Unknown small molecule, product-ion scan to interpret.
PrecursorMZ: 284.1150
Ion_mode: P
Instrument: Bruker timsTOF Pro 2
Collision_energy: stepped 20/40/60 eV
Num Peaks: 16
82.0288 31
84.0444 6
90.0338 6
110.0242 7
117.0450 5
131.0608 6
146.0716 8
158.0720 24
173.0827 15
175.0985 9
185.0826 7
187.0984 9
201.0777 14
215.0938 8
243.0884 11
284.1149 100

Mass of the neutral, [M+H]+ basis: 284.1150 - 1.0073 = 283.1077 Da
Neutral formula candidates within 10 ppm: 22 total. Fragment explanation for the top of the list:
C11H14FN5O3 -1.2 ppm, 76%
C14H13N5O2 +2.8 ppm, 100%
C9H14ClN9 +5.8 ppm, 57%
C11H17N5O2S -9.1 ppm, 76%
Fragment-based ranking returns C14H13N5O2; error = +2.8 ppm, RDBE = 11.
Taking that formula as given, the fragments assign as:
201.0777 C10H9N4O+, loss of C4H5NO
175.0985 C9H11N4+, loss of C5H3NO2
173.0827 C9H9N4+, loss of C5H5NO2
158.0720 C9H8N3+, loss of C5H6N2O2
82.0288 C4H4NO+, loss of C10H10N4O
Rough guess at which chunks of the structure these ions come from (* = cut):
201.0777 *C(=O)Nc1cccc(-c2ncn(C)n2)c1
175.0985 *Nc1cccc(-c2ncn(C)n2)c1
173.0827 *Nc1cccc(-c2ncn(C)n2)c1
158.0720 *c1cccc(-c2ncn(C)n2)c1
Identity: 3-methyl-N-[3-(1-methyl-1H-1,2,4-triazol-3-yl)phenyl]-1,2-oxazole-5-carboxamide, C14H13N5O2, structure Cc1cc(C(=O)Nc2cccc(-c3ncn(C)n3)c2)on1.
